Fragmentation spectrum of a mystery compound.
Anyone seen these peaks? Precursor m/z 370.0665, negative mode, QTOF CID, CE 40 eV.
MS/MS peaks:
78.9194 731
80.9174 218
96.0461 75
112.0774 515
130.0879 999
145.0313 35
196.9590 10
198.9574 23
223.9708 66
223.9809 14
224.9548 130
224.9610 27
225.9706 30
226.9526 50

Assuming [M-H]-, subtracting the adduct gives 370.0665 + 1.0073 = 371.0738 Da for the neutral.
The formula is C16H22BrNO4 (+1.5 ppm, RDBE 6).
Interpretation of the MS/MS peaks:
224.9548 C9H6BrO2-, loss of C7H15NO2
130.0879 C6H12NO2-, loss of C10H9BrO2
112.0774 C6H10NO-, loss of C10H11BrO3
96.0461 C5H6NO-, loss of C11H15BrO3
78.9194 Br-, loss of C16H21NO4; bromide
Putative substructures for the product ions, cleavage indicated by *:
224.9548 *Oc1ccc(Br)cc1CCC(*)=O
130.0879 *NC(C)(C)CCC(=O)O
Assigned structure COc1ccc(Br)cc1CCC(=O)NC(C)(C)CCC(=O)O; molecular formula C16H22BrNO4.
